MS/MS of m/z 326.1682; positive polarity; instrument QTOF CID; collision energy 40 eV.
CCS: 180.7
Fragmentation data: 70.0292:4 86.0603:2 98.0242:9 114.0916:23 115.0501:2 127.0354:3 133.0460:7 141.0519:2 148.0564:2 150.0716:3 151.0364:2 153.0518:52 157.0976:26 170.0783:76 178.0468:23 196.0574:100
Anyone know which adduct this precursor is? [M+H]+
Q: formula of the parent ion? C16H22F2N3O2+
Which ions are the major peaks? 196.0574 C10H8F2NO+, 178.0468 C10H6F2N+, 170.0783 C9H10F2N+, 157.0976 C7H13N2O2+, 153.0518 C9H7F2+
Fragment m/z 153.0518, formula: C9H7F2+
So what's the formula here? C16H21F2N3O2
Sum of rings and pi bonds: 7
Functional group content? amide, urea, benzene ring, aryl fluoride
Inferred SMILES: CCCNC(=O)CCNC(=O)N1CCc2c(F)ccc(F)c2C1
